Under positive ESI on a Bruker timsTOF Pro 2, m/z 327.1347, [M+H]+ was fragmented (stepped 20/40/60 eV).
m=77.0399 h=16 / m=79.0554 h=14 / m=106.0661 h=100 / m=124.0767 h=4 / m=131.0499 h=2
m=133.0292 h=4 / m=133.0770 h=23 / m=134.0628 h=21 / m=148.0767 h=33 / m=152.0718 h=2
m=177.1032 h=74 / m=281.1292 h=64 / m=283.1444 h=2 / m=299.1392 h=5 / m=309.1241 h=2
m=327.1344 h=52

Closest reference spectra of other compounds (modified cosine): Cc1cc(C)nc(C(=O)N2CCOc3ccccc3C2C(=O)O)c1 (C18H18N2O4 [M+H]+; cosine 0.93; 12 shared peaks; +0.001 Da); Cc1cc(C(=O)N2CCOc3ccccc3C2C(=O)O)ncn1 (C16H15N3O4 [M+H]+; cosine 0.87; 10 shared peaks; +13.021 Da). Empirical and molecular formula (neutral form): C18H18N2O4. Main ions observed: 281.1292 C17H17N2O2+; 177.1032 C10H13N2O+; 106.0661 C7H8N+. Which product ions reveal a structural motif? 77.0399 = phenyl. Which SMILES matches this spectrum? c1ccc2c(c1)OCCN(C(=O)c1cc(C)c(C)cn1)C2C(=O)O.
